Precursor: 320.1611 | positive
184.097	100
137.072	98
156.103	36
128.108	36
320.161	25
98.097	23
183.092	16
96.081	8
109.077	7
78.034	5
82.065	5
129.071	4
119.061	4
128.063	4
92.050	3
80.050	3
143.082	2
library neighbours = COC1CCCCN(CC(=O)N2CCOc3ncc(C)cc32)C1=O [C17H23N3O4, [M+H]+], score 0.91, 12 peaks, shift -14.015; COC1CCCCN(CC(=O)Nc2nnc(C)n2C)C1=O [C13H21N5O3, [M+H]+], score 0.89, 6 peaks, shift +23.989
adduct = [M+H]+
formula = C16H21N3O4
fragments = 184.097 C9H14NO3+, 156.103 C8H14NO2+, 137.072 C7H9N2O+, 128.108 C7H14NO+, 98.097 C6H12N+
smiles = COC1CCCCN(CC(=O)N2CCOc3ncccc32)C1=O
instrument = Bruker timsTOF Pro 2
collision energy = 20/40/60 eV combined
ccs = 173.8
